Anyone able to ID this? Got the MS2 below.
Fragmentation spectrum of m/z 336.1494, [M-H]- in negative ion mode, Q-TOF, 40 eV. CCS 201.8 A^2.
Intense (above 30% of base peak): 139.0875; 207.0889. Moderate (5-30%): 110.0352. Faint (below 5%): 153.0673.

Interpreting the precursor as [M-H]- gives M = 336.1494 + 1.0073, i.e. 337.1567 Da.
Considering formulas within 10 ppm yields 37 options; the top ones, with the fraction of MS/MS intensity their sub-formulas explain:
C10H24ClN9S +0.8 ppm, 100%
C15H23N5O2S -1.7 ppm, 100%
C18H19N5O2 +8.3 ppm, 100%
The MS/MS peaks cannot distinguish C15H23N5O2S from C18H19N5O2. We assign C15H23N5O2S (-1.7 ppm error, RDBE 7).
Interpreting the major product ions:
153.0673 C7H9N2O2-, loss of C8H13N3S
139.0875 C7H11N2O-, loss of C8H11N3OS
110.0352 C4H4N3O-, loss of C11H18N2OS
Assigned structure CCC(CC)c1nnc(NC(=O)N2CC(=O)N(CC3CC3)C2)s1; molecular formula C15H23N5O2S.
Isomeric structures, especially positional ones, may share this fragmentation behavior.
